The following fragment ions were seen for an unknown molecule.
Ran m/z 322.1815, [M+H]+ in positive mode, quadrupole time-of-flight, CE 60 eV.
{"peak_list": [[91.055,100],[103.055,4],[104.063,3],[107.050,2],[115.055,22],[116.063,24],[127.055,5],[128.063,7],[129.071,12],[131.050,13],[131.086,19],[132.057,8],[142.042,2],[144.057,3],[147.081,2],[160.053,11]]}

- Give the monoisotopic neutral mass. 321.1729
- What's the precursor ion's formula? C21H24NO2+
- Interpreted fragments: 116.063 C9H8+, 115.055 C9H7+, 91.055 C7H7+
- Annotation, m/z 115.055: C9H7+
- Are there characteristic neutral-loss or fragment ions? 91.055 = benzyl/tropylium
- Top-ranked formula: C21H23NO2
- Which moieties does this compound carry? amide, methoxy, benzene ring
- Putative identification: rac-(1R,2R)-N-[(2,3-dihydro-1H-inden-1-yl)methyl]-2-(2-methoxyphenyl)cyclopropane-1-carboxamide
- Predicted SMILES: COc1ccccc1C1CC1C(=O)NCC1CCc2ccccc21
